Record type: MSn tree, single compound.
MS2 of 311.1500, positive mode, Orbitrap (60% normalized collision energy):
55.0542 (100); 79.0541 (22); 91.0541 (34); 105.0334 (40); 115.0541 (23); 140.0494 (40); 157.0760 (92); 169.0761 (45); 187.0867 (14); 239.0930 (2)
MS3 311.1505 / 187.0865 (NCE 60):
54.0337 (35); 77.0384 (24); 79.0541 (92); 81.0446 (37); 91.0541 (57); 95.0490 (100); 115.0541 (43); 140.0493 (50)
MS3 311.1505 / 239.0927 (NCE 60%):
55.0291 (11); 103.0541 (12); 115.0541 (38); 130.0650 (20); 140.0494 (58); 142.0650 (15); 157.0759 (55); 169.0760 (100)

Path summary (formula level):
C17H19N4O2+, minus C6H8N2O gives C11H11N2O+
C17H19N4O2+, minus C4H8O gives C13H11N4O+
- What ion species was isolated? [M+H]+
- MolecularFormula: C17H18N4O2
- Deduced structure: OC(c1ccccc1)c1cnn(Cc2nc(CC3CC3)no2)c1
